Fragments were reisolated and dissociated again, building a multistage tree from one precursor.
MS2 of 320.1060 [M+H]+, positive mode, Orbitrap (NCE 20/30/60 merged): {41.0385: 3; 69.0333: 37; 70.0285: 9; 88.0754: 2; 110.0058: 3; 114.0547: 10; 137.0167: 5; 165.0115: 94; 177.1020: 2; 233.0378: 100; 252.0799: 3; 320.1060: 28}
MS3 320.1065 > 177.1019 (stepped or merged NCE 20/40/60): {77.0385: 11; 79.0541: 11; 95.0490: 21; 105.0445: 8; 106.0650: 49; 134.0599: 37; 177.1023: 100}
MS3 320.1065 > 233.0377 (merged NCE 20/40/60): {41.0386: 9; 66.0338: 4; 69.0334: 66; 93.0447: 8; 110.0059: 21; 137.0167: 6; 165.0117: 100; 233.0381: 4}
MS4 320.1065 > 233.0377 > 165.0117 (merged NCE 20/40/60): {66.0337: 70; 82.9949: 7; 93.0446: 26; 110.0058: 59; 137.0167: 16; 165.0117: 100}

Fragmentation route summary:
C15H18N3O3S+ -(C4H9NO)-> C11H9N2O2S+ -(C4H4O)-> C7H5N2OS+
- Neutral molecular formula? C15H17N3O3S
- Top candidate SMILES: Cc1c(C(=O)N2CCOCC2)sc(NC(=O)C2CC2)c1C#N
- Identity: N-[3-cyano-4-methyl-5-(morpholin-4-ylcarbonyl)thien-2-yl]cyclopropanecarboxamide
